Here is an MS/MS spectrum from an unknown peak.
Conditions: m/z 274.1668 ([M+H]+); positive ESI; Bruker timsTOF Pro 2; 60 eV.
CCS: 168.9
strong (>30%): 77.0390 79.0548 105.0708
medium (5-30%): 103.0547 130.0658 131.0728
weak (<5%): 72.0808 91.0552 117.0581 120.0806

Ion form [M+H]+; neutral M computed as 274.1668 - 1.0073 = 273.1595.
Mass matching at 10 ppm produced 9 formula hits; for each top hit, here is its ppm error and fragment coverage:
C6H21ClFN9 +1.0 ppm, 44%
C14H19N5O +2.1 ppm, 100%
C11H20FN5O2 -2.1 ppm, 84%
C14H27NS2 +3.8 ppm, 18%
C12H24N3O2P -4.0 ppm, 84%
Formula C14H19N5O matches the most product ion signal (+2.1 ppm, 8 rings plus double bonds).
Subformula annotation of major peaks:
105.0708 C8H9+, loss of C6H11N5O
103.0547 C8H7+, loss of C6H13N5O
79.0548 C6H7+, loss of C8H13N5O
77.0390 C6H5+, loss of C8H15N5O; phenyl
Cleaved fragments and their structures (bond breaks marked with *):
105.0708 *Cc1ccc(C)cc1
103.0547 *Cc1ccc(C)cc1
79.0548 *c1ccc(*)cc1
77.0390 *c1ccc(*)cc1
Assigned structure Cc1ccc(Cc2nnn(CC(=O)NC(C)C)n2)cc1; molecular formula C14H19N5O.
